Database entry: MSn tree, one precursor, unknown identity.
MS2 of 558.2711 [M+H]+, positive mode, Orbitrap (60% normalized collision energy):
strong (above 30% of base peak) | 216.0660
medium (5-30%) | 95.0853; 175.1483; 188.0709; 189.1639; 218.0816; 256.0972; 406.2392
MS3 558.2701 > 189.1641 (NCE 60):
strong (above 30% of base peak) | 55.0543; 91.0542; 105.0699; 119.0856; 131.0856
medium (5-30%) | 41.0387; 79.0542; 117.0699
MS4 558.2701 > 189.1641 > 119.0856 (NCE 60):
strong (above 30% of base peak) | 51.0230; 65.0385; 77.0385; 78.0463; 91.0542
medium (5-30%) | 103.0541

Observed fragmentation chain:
C30H40NO9+ -(C16H19NO9)-> C14H21+ -(C5H10)-> C9H11+
{"formula": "C30H39NO9", "smiles": "CC(=O)OC1CCC2(C)C(CCC(C)C23Cc2c(O)cc4c(c2O3)CN(C(CCC(=O)O)C(=O)O)C4=O)C1(C)C"}
